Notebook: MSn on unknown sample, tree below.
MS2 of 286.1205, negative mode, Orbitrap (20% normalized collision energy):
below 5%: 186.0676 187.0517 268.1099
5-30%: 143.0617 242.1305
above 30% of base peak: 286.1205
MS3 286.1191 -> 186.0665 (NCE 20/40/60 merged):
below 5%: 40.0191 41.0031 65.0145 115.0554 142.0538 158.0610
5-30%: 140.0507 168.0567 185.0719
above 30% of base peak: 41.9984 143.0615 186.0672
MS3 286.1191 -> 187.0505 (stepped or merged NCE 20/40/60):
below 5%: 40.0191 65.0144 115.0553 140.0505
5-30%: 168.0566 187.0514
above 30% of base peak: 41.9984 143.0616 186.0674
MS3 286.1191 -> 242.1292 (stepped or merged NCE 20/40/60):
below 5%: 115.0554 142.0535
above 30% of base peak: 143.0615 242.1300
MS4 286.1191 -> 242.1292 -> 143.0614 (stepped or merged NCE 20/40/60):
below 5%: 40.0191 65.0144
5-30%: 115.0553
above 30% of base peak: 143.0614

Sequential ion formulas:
C15H16N3O3- -(C5H8O2)-> C10H8N3O-
C15H16N3O3- -(CO2)-> C14H16N3O- -(C5H9NO)-> C9H7N2-
Note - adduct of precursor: [M-H]-
Which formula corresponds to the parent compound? C15H17N3O3
In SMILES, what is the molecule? O=C(O)CCCCNC(=O)c1ccc(-c2ccn[nH]2)cc1
